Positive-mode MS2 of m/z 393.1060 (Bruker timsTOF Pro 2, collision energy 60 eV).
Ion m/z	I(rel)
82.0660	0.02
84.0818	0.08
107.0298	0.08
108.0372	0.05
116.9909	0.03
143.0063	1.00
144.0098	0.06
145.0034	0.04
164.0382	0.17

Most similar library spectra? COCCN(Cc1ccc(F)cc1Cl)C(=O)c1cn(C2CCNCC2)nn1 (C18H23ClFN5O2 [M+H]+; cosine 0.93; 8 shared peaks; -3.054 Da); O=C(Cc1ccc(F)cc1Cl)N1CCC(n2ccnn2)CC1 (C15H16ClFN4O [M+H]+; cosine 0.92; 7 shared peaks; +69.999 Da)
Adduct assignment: [M+H]+
Neutral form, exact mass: 392.0973
Anyone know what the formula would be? C16H22ClFN2O4S
What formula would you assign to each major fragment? 164.0382 C5H10NO3S+; 143.0063 C7H5ClF+; 108.0372 C7H5F+; 107.0298 C7H4F+; 84.0818 C5H10N+
Precursor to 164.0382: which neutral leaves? C11H13ClFNO
Telltale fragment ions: 84.0818 = tetrahydropyridinium (piperidine type)
How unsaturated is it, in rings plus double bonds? 6
Canonical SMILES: CCOC(=O)C1CCCN(S(=O)(=O)N(C)Cc2c(F)cccc2Cl)C1
Library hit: ethyl 1-{[(2-chloro-6-fluorophenyl)methyl](methyl)sulfamoyl}piperidine-3-carboxylate
